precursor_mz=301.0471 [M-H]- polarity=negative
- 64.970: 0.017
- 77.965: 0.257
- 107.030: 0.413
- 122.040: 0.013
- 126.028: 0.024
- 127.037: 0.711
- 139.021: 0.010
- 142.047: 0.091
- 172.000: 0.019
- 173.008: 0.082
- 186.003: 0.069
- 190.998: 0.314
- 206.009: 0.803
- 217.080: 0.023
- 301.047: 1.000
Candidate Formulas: C12H12F2N2O3S (+2.3 ppm), C12H15O7P (-3.9 ppm), C11H15Cl2F3N2 (-6.8 ppm), C13H13F2O4P (+8.0 ppm); 66 CHNOPSFCl formulas within 10 ppm
Formula: C12H12F2N2O3S
Smiles: Cc1cc(CNS(=O)(=O)c2cc(F)c(C)cc2F)on1
Instrument: Bruker timsTOF Pro 2
Collision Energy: stepped 20/40/60 eV
Ccs: 164.1
